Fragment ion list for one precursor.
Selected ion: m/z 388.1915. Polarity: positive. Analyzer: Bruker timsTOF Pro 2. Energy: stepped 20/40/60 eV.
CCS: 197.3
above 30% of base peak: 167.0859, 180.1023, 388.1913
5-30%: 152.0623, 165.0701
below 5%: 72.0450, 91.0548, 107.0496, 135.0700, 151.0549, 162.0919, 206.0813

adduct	[M+H]+
formula	C25H25NO3
groups	amide; phenol; benzene ring; morpholine
smiles	O=C(CC(c1ccccc1)c1ccccc1)N1CCOC(c2cccc(O)c2)C1
